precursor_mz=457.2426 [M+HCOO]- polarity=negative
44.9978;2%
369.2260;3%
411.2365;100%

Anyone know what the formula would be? C22H36O7
Substructures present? ester; alcohol
Candidate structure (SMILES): CC(=O)OC1C2CCC3C(C)(O)C4CC(O)C(C)(C)C4(O)C(O)CC13CC2(C)O
Which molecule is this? Grayanotoxin i
Reported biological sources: Eubotryoides grayana, Rhododendron luteum and 15 more
Which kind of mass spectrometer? Orbitrap ID-X
CE: 20% (normalized)
